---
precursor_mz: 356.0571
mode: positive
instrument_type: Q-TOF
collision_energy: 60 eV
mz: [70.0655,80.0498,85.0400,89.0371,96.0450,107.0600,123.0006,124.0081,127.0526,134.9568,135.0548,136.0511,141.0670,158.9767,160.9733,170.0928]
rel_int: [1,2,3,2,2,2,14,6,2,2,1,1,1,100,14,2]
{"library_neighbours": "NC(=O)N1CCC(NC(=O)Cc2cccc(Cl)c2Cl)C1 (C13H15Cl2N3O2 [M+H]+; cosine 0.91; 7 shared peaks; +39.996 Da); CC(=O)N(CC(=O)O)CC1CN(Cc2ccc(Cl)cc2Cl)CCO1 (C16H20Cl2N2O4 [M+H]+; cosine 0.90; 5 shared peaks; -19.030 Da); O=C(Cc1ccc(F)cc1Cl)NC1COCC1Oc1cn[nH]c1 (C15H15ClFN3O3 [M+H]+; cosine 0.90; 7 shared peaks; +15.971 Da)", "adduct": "[M+H]+", "candidate_formulas": "C15H15Cl2N3O3 (+2.2 ppm), C11H8ClF2N9O (-2.9 ppm), C16H9F4NO4 (+8.6 ppm); 129 CHNOPSFCl formulas within 10 ppm", "formula": "C15H15Cl2N3O3", "smiles": "O=C(Cc1cccc(Cl)c1Cl)NC1COCC1Oc1cn[nH]c1"}
